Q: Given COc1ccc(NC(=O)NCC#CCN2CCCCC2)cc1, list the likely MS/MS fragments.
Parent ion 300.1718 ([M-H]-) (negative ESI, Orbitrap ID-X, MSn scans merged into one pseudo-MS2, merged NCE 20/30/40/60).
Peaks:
[66.0343] 18 = C4H4N-
[107.0375] 100 = C6H5NO-
[118.0299] 23 = C7H4NO-
[122.0605] 25 = C7H8NO-
[122.0972] 13 = C8H12N-
[144.0454] 12
[200.0588] 34 = C11H8N2O2-
[215.0819] 33 = C12H11N2O2-
